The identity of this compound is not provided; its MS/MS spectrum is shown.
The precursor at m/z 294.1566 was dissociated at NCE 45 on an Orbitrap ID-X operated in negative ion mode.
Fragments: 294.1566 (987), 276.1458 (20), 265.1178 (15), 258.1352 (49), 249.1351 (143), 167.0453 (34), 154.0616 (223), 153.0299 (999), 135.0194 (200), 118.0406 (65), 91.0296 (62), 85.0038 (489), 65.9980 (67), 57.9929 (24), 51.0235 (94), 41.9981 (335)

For [M-H]- the neutral molecule weighs 294.1566 + 1.0073 = 295.1639.
Note: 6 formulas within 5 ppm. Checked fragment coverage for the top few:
C13H29NO2S2 -0.3 ppm, 20%
C8H22ClN9O +1.0 ppm, 17%
C11H23F2N5S -1.2 ppm, 41%
C13H21N5O3 -1.9 ppm, 98%
m/z 41.9981 is explained by C13H21N5O3 as CNO-; no subformula of C11H23F2N5S matches it.
The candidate C13H21N5O3 wins on explained fragment intensity; error -1.9 ppm, RDBE 6.
Which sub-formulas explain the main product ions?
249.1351 C12H17N4O2-, loss of formamide (or NH3 + CO) (CH3NO)
154.0616 C6H8N3O2-, loss of C7H12N2O
153.0299 C6H5N2O3-, loss of C7H15N3
135.0194 C6H3N2O2-, loss of C7H17N3O
118.0406 C6H4N3-, loss of C7H16N2O3
51.0235 C4H3-, loss of C9H17N5O3
41.9981 CNO-, loss of C12H20N4O2; cyanate
Fragment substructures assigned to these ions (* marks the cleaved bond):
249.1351 *C1CC(C)N(C(=O)c2n[nH]c(CCC)c2[N+](*)=O)C1
154.0616 *c1n[nH]c(CCC)c1[N+](=O)[O-]
Conclusion: 1-[5-methyl-1-(4-nitro-5-propyl-1H-pyrazole-3-carbonyl)pyrrolidin-3-yl]methanamine, C13H21N5O3, CCCc1[nH]nc(C(=O)N2CC(CN)CC2C)c1[N+](=O)[O-].
